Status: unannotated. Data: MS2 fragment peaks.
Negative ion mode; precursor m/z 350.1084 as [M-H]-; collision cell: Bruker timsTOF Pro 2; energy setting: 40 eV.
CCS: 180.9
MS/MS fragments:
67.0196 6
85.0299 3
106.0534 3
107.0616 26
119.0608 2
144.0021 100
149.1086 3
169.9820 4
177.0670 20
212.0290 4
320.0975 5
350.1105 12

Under [M-H]-, neutral M equals 350.1084 + 1.0073 = 351.1157 Da.
Candidate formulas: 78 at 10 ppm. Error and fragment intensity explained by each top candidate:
C12H16F3N5O4 +0.7 ppm, 100%
C13H20F2N3O4P -0.8 ppm, 100%
C18H17N5OS +0.8 ppm, 100%
C17H19ClFN3O2 +2.0 ppm, 100%
C10H21N7O3S2 +2.7 ppm, 100%
Explained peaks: C17H19ClFN3O2 ties C12H16F3N5O4. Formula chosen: C17H19ClFN3O2 (+2.0 ppm, RDBE 9).
Breaking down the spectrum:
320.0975 C16H16ClFN3O-, loss of formaldehyde (CH2O)
212.0290 C10H8ClFNO-, loss of C7H10N2O
177.0670 C9H9N2O2-, loss of C8H9ClFN
144.0021 C6H4ClFN-, loss of C11H14N2O2
107.0616 C6H7N2-, loss of C11H11ClFNO2
Matched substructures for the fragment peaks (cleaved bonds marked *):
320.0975 *CC(C(=O)Nc1ccc(F)c(Cl)c1)C(*)c1ccnn1C(C)C
212.0290 *CCC(*)C(=O)Nc1ccc(F)c(Cl)c1
144.0021 *Nc1ccc(F)c(Cl)c1
107.0616 *c1ccnn1C(C)C
Conclusion: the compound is O=C(Nc1ccc(F)c(Cl)c1)C1CCOC1c1ccnn1C(C)C, formula C17H19ClFN3O2.
